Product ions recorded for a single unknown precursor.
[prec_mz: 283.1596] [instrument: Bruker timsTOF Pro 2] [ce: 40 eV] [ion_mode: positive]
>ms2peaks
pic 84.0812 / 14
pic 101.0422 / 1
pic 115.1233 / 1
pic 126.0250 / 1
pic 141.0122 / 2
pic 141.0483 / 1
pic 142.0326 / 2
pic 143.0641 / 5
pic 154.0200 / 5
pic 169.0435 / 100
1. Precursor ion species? [M+H]+
2. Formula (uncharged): C13H22N4OS
3. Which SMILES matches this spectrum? CCc1nc(NC(=O)N2CCCC2CNC)sc1C
